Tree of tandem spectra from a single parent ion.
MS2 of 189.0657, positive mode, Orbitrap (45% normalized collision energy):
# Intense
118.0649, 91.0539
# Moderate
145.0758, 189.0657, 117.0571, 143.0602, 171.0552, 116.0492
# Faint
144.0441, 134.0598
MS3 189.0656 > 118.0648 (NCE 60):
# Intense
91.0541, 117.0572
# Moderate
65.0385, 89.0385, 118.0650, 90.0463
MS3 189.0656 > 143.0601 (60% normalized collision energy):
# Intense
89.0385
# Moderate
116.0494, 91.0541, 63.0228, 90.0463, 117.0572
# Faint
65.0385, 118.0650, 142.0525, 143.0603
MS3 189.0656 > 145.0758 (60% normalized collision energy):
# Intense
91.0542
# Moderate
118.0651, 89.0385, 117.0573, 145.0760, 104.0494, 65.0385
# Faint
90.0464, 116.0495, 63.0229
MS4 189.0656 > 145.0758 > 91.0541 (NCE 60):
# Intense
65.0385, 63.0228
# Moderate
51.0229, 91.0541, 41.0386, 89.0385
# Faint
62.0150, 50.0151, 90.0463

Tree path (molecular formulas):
C10H9N2O2+ -(CH2O2)-> C9H7N2+
C10H9N2O2+ -(CO2)-> C9H9N2+ -(C2H2N2)-> C7H7+
ADDUCT: [M+H]+
FORMULA: C10H8N2O2
NAME: 4-(1H-Imidazol-4-yl)benzoic Acid
SMILES: O=C(O)c1ccc(-c2cnc[nH]2)cc1
